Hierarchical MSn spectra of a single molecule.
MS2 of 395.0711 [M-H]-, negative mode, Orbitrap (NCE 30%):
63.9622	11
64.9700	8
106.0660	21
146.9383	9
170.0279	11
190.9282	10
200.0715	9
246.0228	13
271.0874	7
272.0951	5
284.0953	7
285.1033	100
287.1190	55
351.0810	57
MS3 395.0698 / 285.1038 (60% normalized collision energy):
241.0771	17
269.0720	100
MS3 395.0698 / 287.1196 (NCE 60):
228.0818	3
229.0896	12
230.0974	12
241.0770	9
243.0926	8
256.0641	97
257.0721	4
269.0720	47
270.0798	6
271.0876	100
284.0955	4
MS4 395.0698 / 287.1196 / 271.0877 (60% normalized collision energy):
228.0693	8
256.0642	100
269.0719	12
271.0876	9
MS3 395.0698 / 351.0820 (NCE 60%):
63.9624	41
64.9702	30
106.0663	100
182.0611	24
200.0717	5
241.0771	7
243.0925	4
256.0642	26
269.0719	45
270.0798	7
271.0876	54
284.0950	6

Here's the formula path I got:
C20H15N2O5S-, minus CO2 gives C19H15N2O3S-
{"formula": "C20H16N2O5S", "smiles": "CN1C(=O)c2cccc3c(S(=O)(=O)N(C)c4ccccc4C(=O)O)ccc1c23"}
